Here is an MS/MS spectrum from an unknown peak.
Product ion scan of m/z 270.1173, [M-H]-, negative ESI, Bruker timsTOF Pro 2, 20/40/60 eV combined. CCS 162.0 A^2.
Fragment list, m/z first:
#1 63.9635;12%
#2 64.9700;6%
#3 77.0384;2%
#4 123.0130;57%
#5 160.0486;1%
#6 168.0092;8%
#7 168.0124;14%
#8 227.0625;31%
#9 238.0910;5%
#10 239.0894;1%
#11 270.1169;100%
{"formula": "C13H21NO3S", "groups": "methoxy; sulfonamide; benzene ring", "smiles": "COCCS(=O)(=O)NC(c1ccccc1)C(C)C"}
